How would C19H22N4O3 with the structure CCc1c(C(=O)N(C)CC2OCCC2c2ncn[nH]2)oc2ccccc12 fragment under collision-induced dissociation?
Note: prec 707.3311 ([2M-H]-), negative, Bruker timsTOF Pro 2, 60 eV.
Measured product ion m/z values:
120.0562 | 0.39 [C6H6N3-]
122.0758 | 0.04
145.0659 | 1.00 [C10H9O-]
202.0871 | 0.55 [C12H12NO2-]
353.1632 | 0.57 [C19H21N4O3-]
